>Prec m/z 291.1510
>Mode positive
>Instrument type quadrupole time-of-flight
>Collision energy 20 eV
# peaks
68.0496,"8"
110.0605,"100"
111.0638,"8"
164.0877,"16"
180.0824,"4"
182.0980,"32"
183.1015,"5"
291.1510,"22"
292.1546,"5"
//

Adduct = [M+H]+
Candidate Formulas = C11H22F4N2S (-0.9 ppm), C16H19FN2O2 (+2.3 ppm), C13H23ClF4 (+4.4 ppm), C19H18N2O (+6.2 ppm); 19 CHNOPSFCl formulas within 10 ppm
Formula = C16H19FN2O2
Fragments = 182.0980 C10H13FNO+, 180.0824 C10H11FNO+, 164.0877 C10H11FN+, 110.0605 C6H8NO+, 68.0496 C4H6N+
Smiles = Cc1noc(C)c1CN1CC(O)CC1c1ccc(F)cc1
